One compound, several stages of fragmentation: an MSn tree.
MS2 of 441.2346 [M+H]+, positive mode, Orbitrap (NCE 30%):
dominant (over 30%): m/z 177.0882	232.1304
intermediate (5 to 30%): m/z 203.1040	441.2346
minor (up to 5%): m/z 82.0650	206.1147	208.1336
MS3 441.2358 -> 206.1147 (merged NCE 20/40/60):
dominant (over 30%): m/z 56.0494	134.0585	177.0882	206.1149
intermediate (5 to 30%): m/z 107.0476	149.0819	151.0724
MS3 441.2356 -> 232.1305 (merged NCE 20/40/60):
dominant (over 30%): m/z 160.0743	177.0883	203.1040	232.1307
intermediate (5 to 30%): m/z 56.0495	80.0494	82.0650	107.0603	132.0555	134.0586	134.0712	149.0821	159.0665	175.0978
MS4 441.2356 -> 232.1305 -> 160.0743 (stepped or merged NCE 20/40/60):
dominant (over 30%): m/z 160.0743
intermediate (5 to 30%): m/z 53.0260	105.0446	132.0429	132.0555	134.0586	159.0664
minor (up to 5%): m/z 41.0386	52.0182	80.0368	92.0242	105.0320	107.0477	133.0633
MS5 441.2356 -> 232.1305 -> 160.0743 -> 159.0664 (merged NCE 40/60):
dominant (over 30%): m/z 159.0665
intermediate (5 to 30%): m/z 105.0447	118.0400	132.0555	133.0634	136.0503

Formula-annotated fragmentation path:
C21H29N8O3+ -(C13H17NO3)-> C8H12N7+
C21H29N8O3+ -(C11H15NO3)-> C10H14N7+
1. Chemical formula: C21H28N8O3
2. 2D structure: COc1ccc(CCNC(=O)CN2CCN(c3ncnc4c3nnn4C)CC2)cc1OC
